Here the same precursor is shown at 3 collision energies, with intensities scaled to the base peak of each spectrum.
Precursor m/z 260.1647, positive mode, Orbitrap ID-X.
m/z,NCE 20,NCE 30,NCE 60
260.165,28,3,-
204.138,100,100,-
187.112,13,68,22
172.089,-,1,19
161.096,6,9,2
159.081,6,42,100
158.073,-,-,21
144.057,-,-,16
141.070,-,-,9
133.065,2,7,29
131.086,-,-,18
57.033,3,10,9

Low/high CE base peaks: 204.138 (C13H18NO+) / 159.081 (C11H11O+).
Q: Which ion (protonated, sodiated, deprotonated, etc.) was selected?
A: [M+H]+
Q: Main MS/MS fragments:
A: 204.138 C13H18NO+; 187.112 C13H15O+; 172.089 C12H12O+; 159.081 C11H11O+; 158.073 C11H10O+; 144.057 C10H8O+; 133.065 C9H9O+; 131.086 C10H11+
Q: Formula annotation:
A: C16H21NO2
Q: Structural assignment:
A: c12c(ccc3c1CCO3)CCC2CCNC(=O)CC
Q: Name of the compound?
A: Ramelteon
